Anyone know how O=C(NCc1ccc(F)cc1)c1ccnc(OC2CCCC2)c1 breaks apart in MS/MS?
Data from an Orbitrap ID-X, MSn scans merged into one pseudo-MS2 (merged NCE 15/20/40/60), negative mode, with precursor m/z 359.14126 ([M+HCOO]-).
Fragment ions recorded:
strong (>30%): 93.02190 94.02971 313.13551
medium (5-30%): 44.99764
weak (<5%): 120.02534 122.04114 150.03591 245.07282
